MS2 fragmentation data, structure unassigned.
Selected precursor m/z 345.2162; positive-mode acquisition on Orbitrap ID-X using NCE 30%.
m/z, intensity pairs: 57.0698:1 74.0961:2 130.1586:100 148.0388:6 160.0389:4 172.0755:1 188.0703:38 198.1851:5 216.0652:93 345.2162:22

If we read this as [M+H]+, the neutral should be 345.2162 - 1.0073 = 344.2089 Da.
Got 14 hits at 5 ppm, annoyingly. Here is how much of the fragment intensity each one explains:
C20H28N2O3 -3.1 ppm, 100%
C11H30FN6O3P -3.4 ppm, 94%
C12H30ClFN6O2 -3.9 ppm, 94%
Formula C20H28N2O3 matches the most product ion signal (-3.1 ppm, 8 rings plus double bonds).
How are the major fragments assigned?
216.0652 C12H10NO3+, loss of C8H19N
198.1851 C12H24NO+, loss of C8H5NO2
188.0703 C11H10NO2+, loss of C9H19NO
160.0389 C9H6NO2+, loss of C11H23NO
148.0388 C8H6NO2+, loss of C12H23NO
130.1586 C8H20N+, loss of C12H9NO3
Structure: CC(C)CN(CC(C)C)C(=O)CCCN1C(=O)c2ccccc2C1=O (C20H28N2O3).
